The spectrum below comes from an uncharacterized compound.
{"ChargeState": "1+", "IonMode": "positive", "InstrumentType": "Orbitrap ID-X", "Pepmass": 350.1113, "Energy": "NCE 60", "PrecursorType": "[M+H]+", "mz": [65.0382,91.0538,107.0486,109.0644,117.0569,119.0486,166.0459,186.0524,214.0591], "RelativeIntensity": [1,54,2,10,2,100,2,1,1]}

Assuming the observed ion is [M+H]+, M is 350.1113 - 1.0073 = 349.1040 Da.
formula_candidates=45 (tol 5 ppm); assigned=C17H14F3N3O2; error=+0.6 ppm; rdbe=11
Top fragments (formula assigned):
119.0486 C8H7O+, loss of C9H8F3N3O
91.0538 C7H7+, loss of C10H8F3N3O2
Fragment-to-structure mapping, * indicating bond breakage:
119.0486 *C(=O)c1cccc(C)c1
91.0538 *c1cccc(C)c1
In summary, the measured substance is Cc1cccc(C(=O)N2N=C(c3ccncc3)CC2(O)C(F)(F)F)c1, of composition C17H14F3N3O2.
